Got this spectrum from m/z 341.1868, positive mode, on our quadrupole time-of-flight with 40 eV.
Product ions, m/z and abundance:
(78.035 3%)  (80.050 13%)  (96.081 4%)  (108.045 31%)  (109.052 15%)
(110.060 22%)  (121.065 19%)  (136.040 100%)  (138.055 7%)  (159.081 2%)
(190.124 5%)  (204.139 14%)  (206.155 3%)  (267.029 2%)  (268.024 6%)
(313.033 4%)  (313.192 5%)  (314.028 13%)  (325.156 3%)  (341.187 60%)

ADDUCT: [M+H]+
FORMULA: C20H24N2O3
SMILES: COc1ccc(CC2CCN(C(=O)c3ccn(C)c(=O)c3)CC2)cc1
